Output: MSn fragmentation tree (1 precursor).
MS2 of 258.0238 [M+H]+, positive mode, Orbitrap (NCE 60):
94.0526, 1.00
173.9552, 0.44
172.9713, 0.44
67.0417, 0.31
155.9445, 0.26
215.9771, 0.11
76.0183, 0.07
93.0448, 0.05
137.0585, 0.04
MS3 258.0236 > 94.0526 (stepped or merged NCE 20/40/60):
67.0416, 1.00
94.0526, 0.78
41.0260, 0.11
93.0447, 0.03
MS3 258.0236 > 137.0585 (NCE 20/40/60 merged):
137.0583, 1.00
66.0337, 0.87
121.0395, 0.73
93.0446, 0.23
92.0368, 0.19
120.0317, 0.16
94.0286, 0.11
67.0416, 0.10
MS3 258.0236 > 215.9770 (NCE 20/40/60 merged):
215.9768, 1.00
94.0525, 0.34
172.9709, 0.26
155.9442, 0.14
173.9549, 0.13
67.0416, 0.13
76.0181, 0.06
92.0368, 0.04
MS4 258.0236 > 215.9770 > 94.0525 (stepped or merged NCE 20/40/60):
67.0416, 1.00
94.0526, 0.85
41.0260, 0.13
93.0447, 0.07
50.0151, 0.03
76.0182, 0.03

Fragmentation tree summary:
C9H13BrN3O+ -(C4H7BrNO)-> C5H6N2+
C9H13BrN3O+ -(C3H6Br)-> C6H7N3O+
C9H13BrN3O+ -(C3H6)-> C6H7BrN3O+ -(CHBrNO)-> C5H6N2+
FORMULA	C9H12BrN3O
SMILES	CC(C)NC(=O)c1cc(N)ncc1Br
